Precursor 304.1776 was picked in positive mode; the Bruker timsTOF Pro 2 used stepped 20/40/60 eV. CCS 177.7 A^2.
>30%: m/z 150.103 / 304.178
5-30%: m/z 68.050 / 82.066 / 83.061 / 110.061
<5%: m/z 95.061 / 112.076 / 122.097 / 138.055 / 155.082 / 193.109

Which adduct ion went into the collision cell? [M+H]+. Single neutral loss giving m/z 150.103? C7H10N2O2. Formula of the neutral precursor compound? C15H21N5O2. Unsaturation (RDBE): 8. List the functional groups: amide. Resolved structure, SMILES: CCc1nc2n(n1)CCCC2NC(=O)c1oc(CC)nc1C.
